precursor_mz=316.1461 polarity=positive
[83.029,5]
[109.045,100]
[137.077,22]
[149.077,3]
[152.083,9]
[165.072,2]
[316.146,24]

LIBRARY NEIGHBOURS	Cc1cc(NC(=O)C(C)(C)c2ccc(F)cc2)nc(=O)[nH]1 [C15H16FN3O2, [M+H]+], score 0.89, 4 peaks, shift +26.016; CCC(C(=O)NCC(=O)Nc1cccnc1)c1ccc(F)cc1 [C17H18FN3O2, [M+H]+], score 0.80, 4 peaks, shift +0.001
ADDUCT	[M+H]+
FORMULA	C17H18FN3O2
FRAGMENTS	137.077 C9H10F+; 109.045 C7H6F+
GROUPS	benzene ring, aryl fluoride
SMILES	CCCc1nc(-c2noc(C(C)Cc3cccc(F)c3)n2)co1
INSTRUMENT	Bruker timsTOF Pro 2
COLLISION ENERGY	20/40/60 eV combined
CCS	174.3
